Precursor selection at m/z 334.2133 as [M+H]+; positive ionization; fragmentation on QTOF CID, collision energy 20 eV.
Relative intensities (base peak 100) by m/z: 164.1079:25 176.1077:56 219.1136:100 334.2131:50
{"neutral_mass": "333.2052", "formula": "C18H27N3O3", "fragments": "219.1136 C12H15N2O2+; 176.1077 C11H14NO+; 164.1079 C10H14NO+", "groups": "aniline nitrogen; urea; benzene ring; morpholine", "smiles": "O1CCN(c2ccccc2CNC(=O)NC2CC(OCC)C2)CC1"}
